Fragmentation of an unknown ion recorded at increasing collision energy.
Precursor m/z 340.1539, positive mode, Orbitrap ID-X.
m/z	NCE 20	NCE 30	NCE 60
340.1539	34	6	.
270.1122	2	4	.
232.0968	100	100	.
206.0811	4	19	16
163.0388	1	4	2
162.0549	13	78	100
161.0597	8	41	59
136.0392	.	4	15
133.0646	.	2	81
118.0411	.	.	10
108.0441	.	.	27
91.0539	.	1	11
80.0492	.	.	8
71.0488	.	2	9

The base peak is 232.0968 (C13H14NO3+) when the collision energy is low and 162.0549 (C9H8NO2+) when it is high.
What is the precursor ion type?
[M+H]+
Assign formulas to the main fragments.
232.0968 C13H14NO3+; 206.0811 C11H12NO3+; 162.0549 C9H8NO2+; 161.0597 C10H9O2+; 136.0392 C7H6NO2+; 133.0646 C9H9O+; 108.0441 C6H6NO+; 91.0539 C7H7+
Which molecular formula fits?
C20H21NO4
2D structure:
CCCC(=O)Nc1ccc2c(c1)C(=O)CC(c1ccc(OC)cc1)O2
